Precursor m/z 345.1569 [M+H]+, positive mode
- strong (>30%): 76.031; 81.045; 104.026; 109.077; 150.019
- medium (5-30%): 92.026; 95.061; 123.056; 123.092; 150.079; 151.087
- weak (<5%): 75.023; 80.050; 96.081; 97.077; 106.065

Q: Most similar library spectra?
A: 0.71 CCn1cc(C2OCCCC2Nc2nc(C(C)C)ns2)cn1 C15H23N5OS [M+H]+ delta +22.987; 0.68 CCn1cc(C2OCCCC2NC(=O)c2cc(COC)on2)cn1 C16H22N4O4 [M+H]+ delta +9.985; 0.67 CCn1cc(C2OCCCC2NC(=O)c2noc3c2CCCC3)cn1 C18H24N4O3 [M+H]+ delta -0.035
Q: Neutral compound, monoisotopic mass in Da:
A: 344.1485
Q: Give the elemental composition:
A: C17H20N4O4
Q: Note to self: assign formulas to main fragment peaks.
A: 150.019 C7H4NO3+; 109.077 C6H9N2+; 81.045 C4H5N2+
Q: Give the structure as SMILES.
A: CCn1cc(C2OCCCC2NC(=O)c2cccc([N+](=O)[O-])c2)cn1
Q: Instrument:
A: Bruker timsTOF Pro 2
Q: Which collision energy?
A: 60 eV
Q: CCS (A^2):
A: 185.2
